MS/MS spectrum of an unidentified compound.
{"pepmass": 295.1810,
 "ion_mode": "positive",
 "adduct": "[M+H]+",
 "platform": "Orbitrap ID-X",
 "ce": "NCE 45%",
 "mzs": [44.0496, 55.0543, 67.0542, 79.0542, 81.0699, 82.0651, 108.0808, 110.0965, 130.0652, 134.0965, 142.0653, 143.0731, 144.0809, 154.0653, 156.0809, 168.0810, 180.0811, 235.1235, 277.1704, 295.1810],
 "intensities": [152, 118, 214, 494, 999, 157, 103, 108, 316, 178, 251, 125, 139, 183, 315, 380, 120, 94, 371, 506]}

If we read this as [M+H]+, the neutral should be 295.1810 - 1.0073 = 294.1737 Da.
Candidates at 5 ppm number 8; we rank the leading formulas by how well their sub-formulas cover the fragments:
C19H22N2O +1.7 ppm, 100%
C9H20F2N8O +3.1 ppm, 77%
C9H23FN8S -4.5 ppm, 66%
C16H23FN2O2 -2.2 ppm, 64%
C17H27O2P -3.9 ppm, 38%
Result: C19H22N2O explains the most MS/MS signal at +1.7 ppm, RDBE 10.
Subformula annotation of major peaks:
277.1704 C19H21N2+, loss of water (H2O)
168.0810 C12H10N+, loss of C7H13NO
156.0809 C11H10N+, loss of C8H13NO
154.0653 C11H8N+, loss of C8H15NO
142.0653 C10H8N+, loss of C9H15NO
130.0652 C9H8N+, loss of C10H15NO
81.0699 C6H9+, loss of C13H14N2O
79.0542 C6H7+, loss of C13H16N2O
67.0542 C5H7+, loss of C14H16N2O
Note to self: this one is C=CC1CN2CCC1CC2C(O)c1ccnc2ccccc12, C19H22N2O.
What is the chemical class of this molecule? Cinchona alkaloids
